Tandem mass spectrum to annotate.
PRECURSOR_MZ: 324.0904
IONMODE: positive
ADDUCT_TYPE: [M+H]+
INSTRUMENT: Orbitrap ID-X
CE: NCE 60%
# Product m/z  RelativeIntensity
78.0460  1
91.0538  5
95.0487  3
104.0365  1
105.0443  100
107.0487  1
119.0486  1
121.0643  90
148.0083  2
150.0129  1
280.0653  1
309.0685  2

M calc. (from [M+H]+): 324.0904 - 1.0073 = 323.0831 Da
formula_candidates=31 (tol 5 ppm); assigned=C16H13N5OS; error=-3.0 ppm; rdbe=13
Working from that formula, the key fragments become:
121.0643 C8H9O+, loss of C8H5N5S; methoxybenzyl
95.0487 C6H7O+, loss of C10H7N5S
91.0538 C7H7+, loss of C9H7N5OS; benzyl/tropylium
Conclusion: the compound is COc1ccc(Cc2nn3c(-c4cccnc4)nnc3s2)cc1, formula C16H13N5OS.
